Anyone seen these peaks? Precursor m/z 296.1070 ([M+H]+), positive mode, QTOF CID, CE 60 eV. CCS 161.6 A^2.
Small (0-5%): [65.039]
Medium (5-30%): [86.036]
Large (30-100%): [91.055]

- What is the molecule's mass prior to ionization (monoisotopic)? 295.0991
- Candidate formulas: C13H17N3O3S (+2.2 ppm), C8H12F3N7O2 (-2.5 ppm), C8H18ClN7OS (+5.1 ppm), C8H17F4N3O2S (+6.7 ppm); 34 CHNOPSFCl formulas within 10 ppm
- Formula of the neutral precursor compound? C13H17N3O3S
- Major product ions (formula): 91.055 C7H7+, 86.036 C2H4N3O+
- What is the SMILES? CCn1c(O)nnc1S(=O)(=O)CCCc1ccccc1
